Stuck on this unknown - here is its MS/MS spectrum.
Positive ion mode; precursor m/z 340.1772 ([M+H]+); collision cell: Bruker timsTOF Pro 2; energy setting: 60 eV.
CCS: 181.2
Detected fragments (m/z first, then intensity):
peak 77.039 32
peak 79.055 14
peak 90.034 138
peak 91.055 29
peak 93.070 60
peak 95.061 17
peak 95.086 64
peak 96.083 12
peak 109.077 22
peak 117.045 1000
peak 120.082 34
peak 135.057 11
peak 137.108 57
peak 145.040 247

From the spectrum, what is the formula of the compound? C18H21N5O2
Propose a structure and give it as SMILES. Cc1nc(C2(NC(=O)c3cc4cccn4cn3)CCCCCC2)no1
